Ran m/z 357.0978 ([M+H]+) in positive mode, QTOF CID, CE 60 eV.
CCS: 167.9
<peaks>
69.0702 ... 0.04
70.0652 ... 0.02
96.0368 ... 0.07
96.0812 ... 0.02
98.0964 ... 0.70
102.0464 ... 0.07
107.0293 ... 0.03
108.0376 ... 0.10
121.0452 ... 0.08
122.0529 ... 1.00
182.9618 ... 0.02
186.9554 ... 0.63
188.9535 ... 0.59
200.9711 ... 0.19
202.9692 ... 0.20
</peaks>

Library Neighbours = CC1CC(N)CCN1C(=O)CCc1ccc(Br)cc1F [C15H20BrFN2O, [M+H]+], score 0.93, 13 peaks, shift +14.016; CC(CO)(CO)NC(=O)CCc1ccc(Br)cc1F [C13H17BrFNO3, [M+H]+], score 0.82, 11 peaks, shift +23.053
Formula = C16H22BrFN2O
Smiles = c1cc(CCC(=O)N2CCCC(CNC)C2)c(F)cc1Br
